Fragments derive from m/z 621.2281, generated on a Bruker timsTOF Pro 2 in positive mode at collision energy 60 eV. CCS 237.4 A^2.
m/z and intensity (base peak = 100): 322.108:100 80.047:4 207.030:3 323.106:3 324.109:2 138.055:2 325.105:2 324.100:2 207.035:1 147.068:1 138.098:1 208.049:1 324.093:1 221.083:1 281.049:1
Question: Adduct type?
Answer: [2M+Na]+
Question: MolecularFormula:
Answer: C14H21NO4S
Question: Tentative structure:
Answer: CCc1ccccc1S(=O)(=O)N(CCC(=O)O)C(C)C
Question: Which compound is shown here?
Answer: 3-[N-(propan-2-yl)-2-ethylbenzenesulfonamido]propanoic acid
